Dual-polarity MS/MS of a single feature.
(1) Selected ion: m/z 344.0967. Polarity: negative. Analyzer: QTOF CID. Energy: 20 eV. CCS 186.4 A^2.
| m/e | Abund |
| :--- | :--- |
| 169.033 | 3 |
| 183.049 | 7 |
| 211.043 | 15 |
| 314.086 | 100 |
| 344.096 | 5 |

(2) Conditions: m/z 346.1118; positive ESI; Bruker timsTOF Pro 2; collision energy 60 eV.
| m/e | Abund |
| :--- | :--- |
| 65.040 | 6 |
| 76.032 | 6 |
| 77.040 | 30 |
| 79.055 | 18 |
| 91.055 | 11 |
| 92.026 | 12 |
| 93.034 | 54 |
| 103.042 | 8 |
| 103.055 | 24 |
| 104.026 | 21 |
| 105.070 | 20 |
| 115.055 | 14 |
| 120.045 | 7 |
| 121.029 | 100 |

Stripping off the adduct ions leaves 345.1040 from 344.0967 as [M-H]-, 345.1045 from 346.1118 as [M+H]+.
- What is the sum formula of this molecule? C18H19NO4S
- Assign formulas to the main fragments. from the [M-H]- precursor, 314.086 C17H16NO3S-
- Annotated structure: CCS(=O)(=O)c1ccc(C(=O)NC2(c3ccccc3)COC2)cc1
